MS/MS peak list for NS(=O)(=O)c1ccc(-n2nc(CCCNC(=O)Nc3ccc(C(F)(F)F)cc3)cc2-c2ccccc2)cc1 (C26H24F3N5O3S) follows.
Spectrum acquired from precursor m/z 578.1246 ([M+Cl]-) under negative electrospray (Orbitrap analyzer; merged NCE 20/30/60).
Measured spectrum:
116.0378/0.05 117.0456/0.06[C7H5N2-] 160.0378/0.71[C7H5F3N-] 233.0960/0.04 317.1408/0.04[C19H17N4O-] 381.0432/0.02 381.1013/1.00 502.1333/0.27 542.1457/0.85[C26H23F3N5O3S-] 578.1222/0.08
